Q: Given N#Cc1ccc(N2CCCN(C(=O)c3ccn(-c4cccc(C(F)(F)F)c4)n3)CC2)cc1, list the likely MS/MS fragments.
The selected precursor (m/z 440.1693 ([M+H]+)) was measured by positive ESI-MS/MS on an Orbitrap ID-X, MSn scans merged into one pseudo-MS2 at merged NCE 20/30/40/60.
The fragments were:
m/e	rel. int.
257.053	100
191.041	41
142.052	33
239.043	31
296.101	28
145.026	18
440.169	15
115.042	7
164.031	6
184.037	5
134.040	4
182.041	4
238.059	4
200.118	3
159.091	3
131.060	3
172.031	3
114.034	3
88.031	2
124.018	2
